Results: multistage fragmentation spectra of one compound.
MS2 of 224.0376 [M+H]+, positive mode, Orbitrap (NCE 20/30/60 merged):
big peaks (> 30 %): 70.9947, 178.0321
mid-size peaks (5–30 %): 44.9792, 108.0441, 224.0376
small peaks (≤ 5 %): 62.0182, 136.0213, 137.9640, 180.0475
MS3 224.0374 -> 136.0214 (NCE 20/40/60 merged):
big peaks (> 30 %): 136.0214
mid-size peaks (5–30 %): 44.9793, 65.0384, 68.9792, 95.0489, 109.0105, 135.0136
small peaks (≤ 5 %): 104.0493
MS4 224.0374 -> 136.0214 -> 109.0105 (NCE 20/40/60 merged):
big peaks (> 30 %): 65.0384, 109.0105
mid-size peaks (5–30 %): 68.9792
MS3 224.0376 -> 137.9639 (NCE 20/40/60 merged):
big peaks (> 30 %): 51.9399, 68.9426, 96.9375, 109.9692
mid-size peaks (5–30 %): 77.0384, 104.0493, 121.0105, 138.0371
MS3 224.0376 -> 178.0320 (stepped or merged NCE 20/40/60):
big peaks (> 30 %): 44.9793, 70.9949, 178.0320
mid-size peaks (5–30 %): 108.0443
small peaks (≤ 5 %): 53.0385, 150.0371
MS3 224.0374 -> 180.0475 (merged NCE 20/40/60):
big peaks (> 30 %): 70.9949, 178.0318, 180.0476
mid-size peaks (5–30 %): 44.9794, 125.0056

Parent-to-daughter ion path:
C10H10NO3S+ -(C3H4O3)-> C7H6NS+ -(CHN)-> C6H5S+
C10H10NO3S+ -(CH2O2)-> C9H8NOS+
C10H10NO3S+ -(CO2)-> C9H10NOS+
Give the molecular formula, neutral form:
C10H9NO3S
Structure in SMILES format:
Cc1ccc(-c2nc(CC(=O)O)cs2)o1
